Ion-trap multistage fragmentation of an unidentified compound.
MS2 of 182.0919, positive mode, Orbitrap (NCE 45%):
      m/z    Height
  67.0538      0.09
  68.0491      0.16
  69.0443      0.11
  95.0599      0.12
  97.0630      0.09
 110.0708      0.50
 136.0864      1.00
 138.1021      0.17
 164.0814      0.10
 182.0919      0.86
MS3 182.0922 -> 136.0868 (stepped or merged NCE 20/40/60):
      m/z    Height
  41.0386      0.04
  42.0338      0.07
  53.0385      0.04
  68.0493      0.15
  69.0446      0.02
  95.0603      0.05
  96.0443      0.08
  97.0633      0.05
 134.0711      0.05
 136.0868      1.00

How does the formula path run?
C8H12N3O2+ -(CH2O2)-> C7H10N3+
ADDUCT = [M+H]+
FORMULA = C8H11N3O2
SMILES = Cc1nc2n(n1)CC(C(=O)O)CC2
